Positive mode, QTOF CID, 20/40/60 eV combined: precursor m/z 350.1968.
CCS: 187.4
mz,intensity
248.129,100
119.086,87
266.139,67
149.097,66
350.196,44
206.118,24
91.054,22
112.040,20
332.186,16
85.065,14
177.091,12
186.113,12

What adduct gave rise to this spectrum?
[M+H]+
Top-ranked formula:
C19H27NO5
Top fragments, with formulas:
266.139 C14H20NO4+, 248.129 C14H18NO3+, 119.086 C9H11+
What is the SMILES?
Cc1cc(C)c(OCC(=O)N(CCC(=O)O)C2CCOCC2)c(C)c1
